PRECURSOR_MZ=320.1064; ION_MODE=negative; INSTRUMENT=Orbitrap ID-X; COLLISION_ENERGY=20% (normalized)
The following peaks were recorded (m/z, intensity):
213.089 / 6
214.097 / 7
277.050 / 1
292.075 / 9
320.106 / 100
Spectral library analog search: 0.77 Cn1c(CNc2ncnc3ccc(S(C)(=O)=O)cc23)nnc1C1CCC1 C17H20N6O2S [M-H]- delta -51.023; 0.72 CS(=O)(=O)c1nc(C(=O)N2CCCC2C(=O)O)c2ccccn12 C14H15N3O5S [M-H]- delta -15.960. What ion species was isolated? [M-H]-. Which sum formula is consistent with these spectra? C15H19N3O3S. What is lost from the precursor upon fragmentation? C2H4 (ethylene) to 292.075. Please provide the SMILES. N(c1cccc(-c2ccc(OCC)nn2)c1)S(=O)(=O)CCC.
